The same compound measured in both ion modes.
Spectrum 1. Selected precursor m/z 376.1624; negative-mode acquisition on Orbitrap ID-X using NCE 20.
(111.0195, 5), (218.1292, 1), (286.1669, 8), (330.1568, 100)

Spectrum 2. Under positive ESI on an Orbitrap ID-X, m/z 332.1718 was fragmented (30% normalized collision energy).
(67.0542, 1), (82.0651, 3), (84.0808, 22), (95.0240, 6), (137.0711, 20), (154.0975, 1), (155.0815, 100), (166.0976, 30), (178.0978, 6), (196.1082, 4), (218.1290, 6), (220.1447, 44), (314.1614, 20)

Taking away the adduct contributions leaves 331.1642 from 376.1624 as [M+HCOO]-, 331.1645 from 332.1718 as [M+H]+.
Assigned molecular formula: C16H21N5O3
Major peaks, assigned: from the [M+H]+ precursor, 314.1614 C16H20N5O2+, 220.1447 C12H18N3O+, 166.0976 C8H12N3O+, 155.0815 C7H11N2O2+, 84.0808 C5H10N+
Report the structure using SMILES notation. CCCc1cc(C(=O)N2CCC(n3cc(C(=O)O)cn3)CC2)n[nH]1
